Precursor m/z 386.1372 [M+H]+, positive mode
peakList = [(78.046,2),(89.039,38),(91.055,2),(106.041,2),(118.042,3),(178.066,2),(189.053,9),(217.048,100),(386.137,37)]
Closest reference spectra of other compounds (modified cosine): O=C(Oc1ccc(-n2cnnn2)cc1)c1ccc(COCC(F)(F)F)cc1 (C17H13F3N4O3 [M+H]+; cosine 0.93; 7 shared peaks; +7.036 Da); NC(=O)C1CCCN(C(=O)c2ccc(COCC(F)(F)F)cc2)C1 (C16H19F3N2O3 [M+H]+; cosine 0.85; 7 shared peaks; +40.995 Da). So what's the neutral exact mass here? 385.1290. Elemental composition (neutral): C22H18F3NO2. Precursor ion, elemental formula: C22H19F3NO2+. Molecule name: N-{[1,1'-biphenyl]-2-yl}-4-[(2,2,2-trifluoroethoxy)methyl]benzamide. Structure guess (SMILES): O=C(Nc1ccccc1-c1ccccc1)c1ccc(COCC(F)(F)F)cc1. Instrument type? Bruker timsTOF Pro 2. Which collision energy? 20/40/60 eV combined. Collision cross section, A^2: 191.5.
